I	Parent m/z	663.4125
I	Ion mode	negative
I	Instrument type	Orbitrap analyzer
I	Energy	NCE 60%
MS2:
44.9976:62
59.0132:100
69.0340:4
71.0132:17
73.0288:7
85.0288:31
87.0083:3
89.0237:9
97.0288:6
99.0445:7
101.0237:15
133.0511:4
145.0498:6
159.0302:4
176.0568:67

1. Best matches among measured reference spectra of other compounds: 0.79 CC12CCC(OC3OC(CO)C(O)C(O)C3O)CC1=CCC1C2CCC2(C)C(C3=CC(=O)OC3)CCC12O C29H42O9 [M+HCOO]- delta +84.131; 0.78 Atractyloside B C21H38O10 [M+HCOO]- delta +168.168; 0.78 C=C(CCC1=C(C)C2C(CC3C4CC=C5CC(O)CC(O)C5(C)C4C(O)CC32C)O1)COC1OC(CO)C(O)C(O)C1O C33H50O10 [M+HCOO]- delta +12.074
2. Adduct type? [M+HCOO]-
3. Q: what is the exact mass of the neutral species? 618.4132
4. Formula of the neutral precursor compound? C36H58O8
5. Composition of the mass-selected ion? C37H59O10-
6. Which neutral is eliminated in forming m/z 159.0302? C31H52O5
7. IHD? 8
8. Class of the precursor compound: Lipids and lipid-like molecules / Prenol lipids
9. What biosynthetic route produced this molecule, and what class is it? Terpenoids > Triterpenoids
10. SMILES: C12(C)CC(O)C3(CO)CCC(C)(C)CC3=C1C=CC1C3(C)CCC(OC4OC(C)C(O)C(O)C4O)C(C)(CO)C3CCC12C
11. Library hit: Prosapogenin D
12. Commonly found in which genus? Bupleurum
